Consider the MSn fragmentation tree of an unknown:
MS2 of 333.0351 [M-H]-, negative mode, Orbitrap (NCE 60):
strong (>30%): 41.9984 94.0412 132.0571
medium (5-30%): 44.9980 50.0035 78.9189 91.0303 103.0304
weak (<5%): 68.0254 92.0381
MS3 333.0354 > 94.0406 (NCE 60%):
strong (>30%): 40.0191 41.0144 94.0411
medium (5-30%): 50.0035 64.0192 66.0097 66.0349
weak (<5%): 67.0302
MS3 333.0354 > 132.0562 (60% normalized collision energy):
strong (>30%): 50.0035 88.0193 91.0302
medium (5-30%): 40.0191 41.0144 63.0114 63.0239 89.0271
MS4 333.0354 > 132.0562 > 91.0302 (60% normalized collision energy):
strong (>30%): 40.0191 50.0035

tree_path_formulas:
C14H14BrN4O- -(C10H10BrNO)-> C4H4N3-
FORMULA: C14H15BrN4O
SMILES: CC(NC(=O)C1(c2cccc(Br)c2)CC1)c1ncn[nH]1
